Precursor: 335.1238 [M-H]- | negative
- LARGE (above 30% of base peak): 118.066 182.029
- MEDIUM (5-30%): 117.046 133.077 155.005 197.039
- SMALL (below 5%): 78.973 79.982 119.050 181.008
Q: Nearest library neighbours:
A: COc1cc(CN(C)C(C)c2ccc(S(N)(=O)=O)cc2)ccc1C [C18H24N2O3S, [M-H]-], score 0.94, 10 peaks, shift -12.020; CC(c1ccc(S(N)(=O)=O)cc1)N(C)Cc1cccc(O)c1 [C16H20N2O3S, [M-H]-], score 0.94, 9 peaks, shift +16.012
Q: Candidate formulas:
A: C17H21FN2O2S (+0.9 ppm), C10H21FN8S2 (-1.1 ppm), C12H17ClN10 (-4.6 ppm), C12H21F5N2OS (+4.8 ppm), C11H23F3N2O4S (-5.9 ppm); 64 CHNOPSFCl formulas within 10 ppm
Q: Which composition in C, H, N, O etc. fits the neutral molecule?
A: C17H21FN2O2S
Q: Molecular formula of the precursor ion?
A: C17H20FN2O2S-
Q: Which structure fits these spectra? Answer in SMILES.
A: Cc1ccc(F)cc1CN(C)C(C)c1ccc(S(N)(=O)=O)cc1
Q: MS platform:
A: Bruker timsTOF Pro 2
Q: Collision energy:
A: 60 eV
Q: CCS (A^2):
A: 188.6
